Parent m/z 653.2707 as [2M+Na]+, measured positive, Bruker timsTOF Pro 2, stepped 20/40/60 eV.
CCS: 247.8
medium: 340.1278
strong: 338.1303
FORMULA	C17H21N3OS
FRAGMENTS	338.1303 C17H21N3NaOS+
